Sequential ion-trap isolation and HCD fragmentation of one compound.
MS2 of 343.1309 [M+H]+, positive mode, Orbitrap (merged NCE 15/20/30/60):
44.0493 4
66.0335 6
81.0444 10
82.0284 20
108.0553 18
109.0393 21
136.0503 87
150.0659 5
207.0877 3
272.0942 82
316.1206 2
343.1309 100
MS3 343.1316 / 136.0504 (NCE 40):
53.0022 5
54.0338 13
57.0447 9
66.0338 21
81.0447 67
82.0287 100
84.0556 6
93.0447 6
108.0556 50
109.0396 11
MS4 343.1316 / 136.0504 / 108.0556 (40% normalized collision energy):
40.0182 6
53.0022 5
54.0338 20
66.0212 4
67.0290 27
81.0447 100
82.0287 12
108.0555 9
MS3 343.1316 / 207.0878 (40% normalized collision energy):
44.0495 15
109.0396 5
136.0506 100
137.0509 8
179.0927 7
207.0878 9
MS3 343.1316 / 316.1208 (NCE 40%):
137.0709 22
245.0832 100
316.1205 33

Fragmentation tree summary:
C16H16FN6O2+, minus CHN gives C15H15FN5O2+
Write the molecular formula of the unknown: C16H15FN6O2
Any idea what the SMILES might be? CNC(=O)CN(C)c1ncncc1-c1nc(-c2ccccc2F)no1
